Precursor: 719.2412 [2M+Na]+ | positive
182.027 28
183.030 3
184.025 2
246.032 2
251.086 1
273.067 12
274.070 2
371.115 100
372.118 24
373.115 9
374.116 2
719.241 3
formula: C16H20N4O3S
instrument: Bruker timsTOF Pro 2
collision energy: stepped 20/40/60 eV
ccs: 247.2
